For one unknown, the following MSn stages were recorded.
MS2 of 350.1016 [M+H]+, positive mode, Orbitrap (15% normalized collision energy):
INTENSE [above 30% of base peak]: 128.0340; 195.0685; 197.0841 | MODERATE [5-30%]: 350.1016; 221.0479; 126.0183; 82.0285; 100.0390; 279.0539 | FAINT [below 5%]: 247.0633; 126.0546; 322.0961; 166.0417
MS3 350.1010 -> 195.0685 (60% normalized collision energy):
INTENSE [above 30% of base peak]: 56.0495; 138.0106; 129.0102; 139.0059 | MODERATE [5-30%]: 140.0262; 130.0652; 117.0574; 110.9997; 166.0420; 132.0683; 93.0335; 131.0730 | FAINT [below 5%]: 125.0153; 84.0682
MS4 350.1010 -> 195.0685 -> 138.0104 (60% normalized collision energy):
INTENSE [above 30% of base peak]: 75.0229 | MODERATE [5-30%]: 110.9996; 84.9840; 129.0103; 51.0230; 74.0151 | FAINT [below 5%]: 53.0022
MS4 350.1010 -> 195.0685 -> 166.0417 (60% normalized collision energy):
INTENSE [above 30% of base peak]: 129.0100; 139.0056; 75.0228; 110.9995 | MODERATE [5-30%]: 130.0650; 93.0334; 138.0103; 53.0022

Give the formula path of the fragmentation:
C15H17ClN5O3+ -(C5H5N3O3)-> C10H12ClN2+ -(C3H7N)-> C7H5ClN+
C15H17ClN5O3+ -(C5H5N3O3)-> C10H12ClN2+ -(CH3N)-> C9H9ClN+
Which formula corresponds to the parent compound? C15H16ClN5O3. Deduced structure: O=C(O)Cn1cc(C(=O)N2CCN(c3cccc(Cl)c3)CC2)nn1.
